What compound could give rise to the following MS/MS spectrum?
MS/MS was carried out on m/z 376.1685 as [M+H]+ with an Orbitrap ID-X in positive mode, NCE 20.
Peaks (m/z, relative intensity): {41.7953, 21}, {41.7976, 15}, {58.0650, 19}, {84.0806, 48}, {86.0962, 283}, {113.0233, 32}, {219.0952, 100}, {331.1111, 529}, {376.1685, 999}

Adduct [M+H]+ -> M = 376.1685 - 1.0073 = 375.1612 Da
Mass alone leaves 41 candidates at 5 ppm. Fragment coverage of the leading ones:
C17H27F2N3S2 -0.6 ppm, 96%
C11H21N9O6 -0.7 ppm, 96%
C19H25N3O3S -1.2 ppm, 96%
Candidates C19H25N3O3S and C11H21N9O6 explain the spectrum equally; C19H25N3O3S is correct (-1.2 ppm, RDBE 9).
Main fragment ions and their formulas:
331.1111 C17H19N2O3S+, loss of dimethylamine or ethylamine (C2H7N)
219.0952 C12H15N2S+, loss of C7H11NO3
113.0233 C5H5O3+, loss of C14H21N3S
86.0962 C5H12N+, loss of C14H14N2O3S
84.0806 C5H10N+, loss of C14H16N2O3S
Substructures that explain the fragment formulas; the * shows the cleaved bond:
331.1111 *CCCN(C(=O)C1=COCCO1)c1nc2c(C)cc(C)cc2s1
219.0952 *CCCN(*)c1nc2c(C)cc(C)cc2s1
113.0233 *C(=O)C1=COCCO1
86.0962 *CCCN(C)C
With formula C19H25N3O3S, the structure that explains the spectrum is c1c(C)cc2sc(N(CCCN(C)C)C(=O)C3=COCCO3)nc2c1C.
